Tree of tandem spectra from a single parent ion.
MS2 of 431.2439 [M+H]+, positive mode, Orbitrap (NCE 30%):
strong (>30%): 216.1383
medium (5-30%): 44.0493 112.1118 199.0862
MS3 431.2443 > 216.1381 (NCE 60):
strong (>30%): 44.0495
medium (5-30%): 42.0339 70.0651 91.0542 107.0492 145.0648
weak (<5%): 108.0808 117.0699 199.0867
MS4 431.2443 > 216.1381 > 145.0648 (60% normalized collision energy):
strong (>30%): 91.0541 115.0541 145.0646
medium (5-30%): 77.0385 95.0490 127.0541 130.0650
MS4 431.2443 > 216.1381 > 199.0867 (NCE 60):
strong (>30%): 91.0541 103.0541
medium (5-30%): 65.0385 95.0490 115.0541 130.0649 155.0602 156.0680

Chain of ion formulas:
C26H31N4O2+ -(C12H13N3O)-> C14H18NO+ -(C4H9N)-> C10H9O+
{"formula": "C26H30N4O2", "smiles": "Cc1ccccc1-n1ncc(C(=O)NC2CC3(CCN(C)CC3)Oc3ccccc32)c1C"}
